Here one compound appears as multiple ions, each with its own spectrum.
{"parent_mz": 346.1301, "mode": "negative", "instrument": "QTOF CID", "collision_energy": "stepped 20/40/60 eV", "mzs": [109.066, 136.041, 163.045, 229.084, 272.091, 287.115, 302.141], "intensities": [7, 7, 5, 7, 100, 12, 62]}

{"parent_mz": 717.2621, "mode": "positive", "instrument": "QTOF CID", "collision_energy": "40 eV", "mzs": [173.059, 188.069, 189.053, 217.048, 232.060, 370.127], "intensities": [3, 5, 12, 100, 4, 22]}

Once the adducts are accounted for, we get 347.1374 from 346.1301 as [M-H]-; 347.1364 from 717.2621 as [2M+Na]+.
formula: C18H21NO6
fragments: from the [M-H]- precursor, 302.141 C17H20NO4-, 287.115 C16H17NO4-, 272.091 C15H14NO4-, 136.041 C7H6NO2-, 109.066 C7H9O-
smiles: c1c(CC)oc(C(=O)NC(C(=O)O)c2ccc(OC)cc2OC)c1C
